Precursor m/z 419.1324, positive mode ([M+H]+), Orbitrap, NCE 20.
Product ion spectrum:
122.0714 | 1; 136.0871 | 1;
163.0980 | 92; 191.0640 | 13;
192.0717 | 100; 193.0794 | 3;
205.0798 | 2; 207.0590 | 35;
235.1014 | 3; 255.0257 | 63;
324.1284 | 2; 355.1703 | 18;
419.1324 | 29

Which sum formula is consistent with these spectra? C18H22N6O2S2. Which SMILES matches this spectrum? c1c(S(=O)(=O)N2CCN(c3ncccn3)CC2)c(C)n(C)c1-c1nc(C)cs1.
